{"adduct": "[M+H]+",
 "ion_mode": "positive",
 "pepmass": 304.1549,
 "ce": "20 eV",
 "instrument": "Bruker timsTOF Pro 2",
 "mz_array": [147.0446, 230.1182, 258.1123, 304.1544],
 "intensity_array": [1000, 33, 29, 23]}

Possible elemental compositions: C10H21N7O2S (-0.4 ppm), C12H24F3NO2S (-1.2 ppm), C17H21NO4 (+1.9 ppm), C15H20F3NO2 (+9.9 ppm); 23 CHNOPSFCl formulas within 10 ppm. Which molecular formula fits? C17H21NO4. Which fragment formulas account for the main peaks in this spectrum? 230.1182 C14H16NO2+, 147.0446 C9H7O2+. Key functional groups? ester, amide, benzene ring. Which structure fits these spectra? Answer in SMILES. CCOC(=O)C1(NC(=O)c2ccc3c(c2)CCO3)CCCC1.
